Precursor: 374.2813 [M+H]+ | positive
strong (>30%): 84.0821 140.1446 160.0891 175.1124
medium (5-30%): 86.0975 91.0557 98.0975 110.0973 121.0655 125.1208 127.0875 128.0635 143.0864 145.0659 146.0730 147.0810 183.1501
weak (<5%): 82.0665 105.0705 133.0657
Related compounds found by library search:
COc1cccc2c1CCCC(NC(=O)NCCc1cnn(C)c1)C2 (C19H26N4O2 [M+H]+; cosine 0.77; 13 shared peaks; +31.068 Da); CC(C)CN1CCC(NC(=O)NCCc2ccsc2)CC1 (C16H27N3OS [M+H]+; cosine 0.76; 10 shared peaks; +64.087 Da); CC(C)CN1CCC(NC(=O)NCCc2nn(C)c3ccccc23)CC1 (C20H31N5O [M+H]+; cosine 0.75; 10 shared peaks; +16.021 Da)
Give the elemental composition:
C22H35N3O2
Assign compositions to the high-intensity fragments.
183.1501 C10H19N2O+; 175.1124 C12H15O+; 147.0810 C10H11O+; 140.1446 C9H18N+; 121.0655 C8H9O+; 110.0973 C7H12N+; 98.0975 C6H12N+; 84.0821 C5H10N+
Which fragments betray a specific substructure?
84.0821 = tetrahydropyridinium (piperidine type)
Report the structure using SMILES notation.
CC(C)CN1CCC(NC(=O)NCC2CCCc3cc(OC)ccc32)CC1
Record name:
3-[(6-methoxy-1,2,3,4-tetrahydronaphthalen-1-yl)methyl]-1-[1-(2-methylpropyl)piperidin-4-yl]urea
Which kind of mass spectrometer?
Bruker timsTOF Pro 2
CE:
60 eV
CCS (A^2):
189.8
